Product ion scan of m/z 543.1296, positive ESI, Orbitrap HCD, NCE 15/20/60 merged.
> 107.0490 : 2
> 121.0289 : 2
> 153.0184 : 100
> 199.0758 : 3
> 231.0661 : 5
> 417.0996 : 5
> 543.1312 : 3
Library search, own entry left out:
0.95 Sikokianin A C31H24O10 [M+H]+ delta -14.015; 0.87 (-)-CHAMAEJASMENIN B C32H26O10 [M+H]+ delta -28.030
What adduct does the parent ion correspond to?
[M+H]+
Candidate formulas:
C30H22O10 (+1.9 ppm), C14H28ClF5N4O8S (-2.5 ppm), C29H23N2O7P (-3.6 ppm), C24H23N4O9P (+3.8 ppm), C15H18F4N10O8 (-4.1 ppm); 348 CHNOPSFCl formulas within 5 ppm
What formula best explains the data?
C30H22O10
What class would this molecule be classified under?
Phenylpropanoids and polyketides > Flavonoids > Biflavonoids and polyflavonoids
NP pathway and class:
Shikimates and Phenylpropanoids > Flavonoids
Suggested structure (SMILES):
c12cc(O)cc(O)c1C(=O)C(C1C(=O)c3c(O)cc(O)cc3OC1c1ccc(O)cc1)C(c1ccc(O)cc1)O2
Name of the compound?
Chamaejasmine
